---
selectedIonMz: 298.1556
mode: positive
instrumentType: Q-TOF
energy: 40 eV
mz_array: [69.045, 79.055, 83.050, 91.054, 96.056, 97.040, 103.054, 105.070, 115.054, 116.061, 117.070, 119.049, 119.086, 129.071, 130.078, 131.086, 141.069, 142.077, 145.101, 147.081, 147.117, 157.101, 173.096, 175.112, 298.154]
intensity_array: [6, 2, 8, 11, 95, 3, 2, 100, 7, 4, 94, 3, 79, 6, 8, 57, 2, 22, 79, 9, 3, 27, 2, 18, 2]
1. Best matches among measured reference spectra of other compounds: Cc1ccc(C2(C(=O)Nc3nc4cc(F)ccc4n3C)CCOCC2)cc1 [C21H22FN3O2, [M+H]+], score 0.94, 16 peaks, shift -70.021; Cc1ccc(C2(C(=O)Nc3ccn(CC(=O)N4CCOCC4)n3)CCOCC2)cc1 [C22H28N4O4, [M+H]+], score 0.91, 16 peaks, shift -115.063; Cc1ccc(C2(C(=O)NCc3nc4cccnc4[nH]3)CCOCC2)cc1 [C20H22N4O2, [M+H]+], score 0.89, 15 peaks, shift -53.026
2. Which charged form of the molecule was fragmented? [M+H]+
3. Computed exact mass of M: 297.1477
4. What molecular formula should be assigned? C17H19N3O2
5. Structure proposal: Cc1ccc(C2(C(=O)Nc3cnccn3)CCOCC2)cc1
